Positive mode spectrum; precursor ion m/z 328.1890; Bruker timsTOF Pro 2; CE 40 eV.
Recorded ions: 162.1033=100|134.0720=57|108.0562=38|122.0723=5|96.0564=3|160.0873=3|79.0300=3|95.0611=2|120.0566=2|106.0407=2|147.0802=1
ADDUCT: [M+H]+
FORMULA: C16H21N7O
SMILES: CNc1nc(C)cc(C(=O)NC2CCCN(c3ncccn3)C2)n1
